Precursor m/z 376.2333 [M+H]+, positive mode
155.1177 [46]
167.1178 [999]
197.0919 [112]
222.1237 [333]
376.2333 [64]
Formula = C19H29N5O3
Smiles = COCCn1nc(C)c(CN(C)C(=O)c2n[nH]c3c2CC(C)OC3C)c1C
Instrument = Orbitrap ID-X
Collision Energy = 20% (normalized)
